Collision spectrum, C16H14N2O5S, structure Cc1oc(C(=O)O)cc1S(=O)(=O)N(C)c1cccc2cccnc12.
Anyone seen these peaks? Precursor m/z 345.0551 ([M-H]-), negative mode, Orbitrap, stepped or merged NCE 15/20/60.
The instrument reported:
Faint, up to 5%: [56.980 / 67.018 [C4H3O-] / 80.026 [C5H4O-] / 100.970 / 222.079]
Moderate, 5 to 30%: [143.988 [C5H4O3S-] / 157.077 [C10H9N2-] / 237.103 / 275.049 [C13H11N2O3S-] / 345.055 [C16H13N2O5S-]]
Intense, over 30%: [65.003 [C4HO-] / 301.065 [C15H13N2O3S-]]
